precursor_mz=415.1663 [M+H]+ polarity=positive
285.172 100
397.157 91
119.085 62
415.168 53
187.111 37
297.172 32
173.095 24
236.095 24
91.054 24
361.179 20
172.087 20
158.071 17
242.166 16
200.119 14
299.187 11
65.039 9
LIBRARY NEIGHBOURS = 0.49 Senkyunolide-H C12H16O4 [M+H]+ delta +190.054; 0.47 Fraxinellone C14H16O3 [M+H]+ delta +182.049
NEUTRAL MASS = 414.1589
CANDIDATE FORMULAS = C19H28Cl2N4O2 (+0.2 ppm), C12H21F3N8O5 (+0.8 ppm), C12H28Cl2N10S (-1.4 ppm); 80 CHNOPSFCl formulas within 5 ppm
FORMULA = C19H28Cl2N4O2
NAME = Tinostamustine
SMILES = c1c(N(CCCl)CCCl)ccc2c1nc(CCCCCCC(=O)NO)n2C
INSTRUMENT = Orbitrap ID-X, MSn scans merged into one pseudo-MS2
COLLISION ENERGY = NCE 20/30/40/60 merged
